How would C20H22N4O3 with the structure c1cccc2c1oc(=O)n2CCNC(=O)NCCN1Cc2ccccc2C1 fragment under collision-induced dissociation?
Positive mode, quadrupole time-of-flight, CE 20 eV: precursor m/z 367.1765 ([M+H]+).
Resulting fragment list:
strong (>30%): 163.1233 [C10H15N2+] 189.1027 [C11H13N2O+] 367.1773 [C20H23N4O3+]
medium (5-30%): 146.0969 [C10H12N+] 248.1036 [C12H14N3O3+]
weak (<5%): 105.0705 [C8H9+]
CCS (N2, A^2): 184.7
